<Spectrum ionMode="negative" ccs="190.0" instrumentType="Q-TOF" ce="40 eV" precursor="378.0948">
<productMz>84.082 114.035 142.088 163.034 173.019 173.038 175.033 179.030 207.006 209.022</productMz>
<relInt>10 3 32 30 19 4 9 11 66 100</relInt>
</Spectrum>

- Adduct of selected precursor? [M-H]-
- How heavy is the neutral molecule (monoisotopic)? 379.1024
- Ion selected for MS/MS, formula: C17H20N3O3S2-
- Precursor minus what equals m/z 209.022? C8H11NO3
- Determine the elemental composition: C17H21N3O3S2
- Structure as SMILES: Cc1sc2ncnc(SCC(=O)OCC(=O)NC3CCCC3)c2c1C
